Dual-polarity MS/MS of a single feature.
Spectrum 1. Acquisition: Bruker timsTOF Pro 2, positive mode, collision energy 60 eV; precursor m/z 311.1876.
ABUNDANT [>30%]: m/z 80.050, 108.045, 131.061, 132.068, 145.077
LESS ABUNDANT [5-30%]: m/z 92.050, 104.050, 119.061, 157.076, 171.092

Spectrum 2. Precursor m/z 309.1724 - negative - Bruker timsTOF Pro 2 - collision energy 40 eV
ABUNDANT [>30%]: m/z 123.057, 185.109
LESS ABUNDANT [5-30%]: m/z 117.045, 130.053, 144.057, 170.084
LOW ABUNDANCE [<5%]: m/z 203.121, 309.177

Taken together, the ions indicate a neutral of 310.1803 from 311.1876 as [M+H]+, 310.1797 from 309.1724 as [M-H]-.
1. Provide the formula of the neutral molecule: C18H22N4O
2. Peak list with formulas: from the [M+H]+ precursor, 145.077 C9H9N2+, 132.068 C8H8N2+, 131.061 C8H7N2+, 108.045 C6H6NO+, 80.050 C5H6N+
3. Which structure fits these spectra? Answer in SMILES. c1ccc(C(=O)NC(CC(C)C)c2nc3ccccc3[nH]2)n1C
